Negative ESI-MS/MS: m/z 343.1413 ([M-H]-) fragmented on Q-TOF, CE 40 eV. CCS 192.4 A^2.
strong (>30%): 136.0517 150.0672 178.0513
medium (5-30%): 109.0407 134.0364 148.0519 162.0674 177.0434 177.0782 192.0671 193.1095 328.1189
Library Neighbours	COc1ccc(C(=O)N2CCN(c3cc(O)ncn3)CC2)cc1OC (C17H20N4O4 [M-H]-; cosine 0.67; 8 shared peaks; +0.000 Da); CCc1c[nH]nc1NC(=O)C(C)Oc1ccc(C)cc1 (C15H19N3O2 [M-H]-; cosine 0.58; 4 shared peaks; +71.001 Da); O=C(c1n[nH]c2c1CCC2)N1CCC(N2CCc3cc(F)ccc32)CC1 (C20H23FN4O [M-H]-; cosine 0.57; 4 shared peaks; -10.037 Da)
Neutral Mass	344.1485
Candidate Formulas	C17H20N4O4 (+0.4 ppm), C12H23F3N4O2S (-2.3 ppm), C12H21ClN8O2 (+2.8 ppm), C10H17F5N8 (-3.1 ppm), C16H24O8 (+4.2 ppm); 62 CHNOPSFCl formulas within 10 ppm
Formula	C17H20N4O4
Fragments	178.0513 C9H8NO3-; 150.0672 C7H8N3O-; 136.0517 C6H6N3O-
Smiles	COc1cccc(C(=O)N2CCN(c3cc(O)ncn3)CC2)c1OC
